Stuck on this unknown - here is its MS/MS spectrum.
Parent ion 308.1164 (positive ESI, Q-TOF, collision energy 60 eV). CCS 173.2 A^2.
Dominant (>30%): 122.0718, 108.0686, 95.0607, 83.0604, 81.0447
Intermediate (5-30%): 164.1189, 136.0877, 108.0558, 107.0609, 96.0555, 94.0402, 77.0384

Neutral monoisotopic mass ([M+H]+): 308.1164 - 1.0073 = 307.1091 Da
42 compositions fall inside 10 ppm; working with C15H18ClN3O2 (+1.2 ppm; RDBE 8).
Identify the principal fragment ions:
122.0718 C6H8N3+, loss of C9H11ClO2
108.0686 C6H8N2+, loss of C9H11ClNO2
95.0607 C5H7N2+, loss of C10H12ClNO2
83.0604 C4H7N2+, loss of C11H12ClNO2
81.0447 C4H5N2+, loss of C11H14ClNO2
Structure: OC(COc1ccccc1Cl)CN1CCn2cncc2C1 (C15H18ClN3O2).
